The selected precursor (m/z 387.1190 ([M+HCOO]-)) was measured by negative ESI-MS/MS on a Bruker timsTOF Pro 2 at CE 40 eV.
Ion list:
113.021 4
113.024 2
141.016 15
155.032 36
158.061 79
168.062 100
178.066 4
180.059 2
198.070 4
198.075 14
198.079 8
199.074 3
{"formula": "C16H20F2N2O2S", "smiles": "O=C(NC1CCSCC1)N1CCOC(c2ccc(F)c(F)c2)C1"}
